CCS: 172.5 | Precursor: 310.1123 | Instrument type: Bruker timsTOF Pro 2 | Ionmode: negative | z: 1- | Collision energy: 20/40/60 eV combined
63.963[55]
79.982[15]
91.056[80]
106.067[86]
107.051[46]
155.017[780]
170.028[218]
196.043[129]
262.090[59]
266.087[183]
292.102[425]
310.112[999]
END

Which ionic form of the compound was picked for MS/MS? [M-H]-
Mass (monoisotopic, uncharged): 311.1191
Which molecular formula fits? C15H21NO4S
Loss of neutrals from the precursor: H2O (water) to 292.102
Determine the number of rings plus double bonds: 6
Identify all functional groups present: alcohol; sulfonamide; benzene ring
Q: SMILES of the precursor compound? Cc1cccc(S(=O)(=O)NC2CC(O)C23CCOCC3)c1
Identify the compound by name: N-[(1R,3R)-3-hydroxy-7-oxaspiro[3.5]nonan-1-yl]-3-methylbenzene-1-sulfonamide
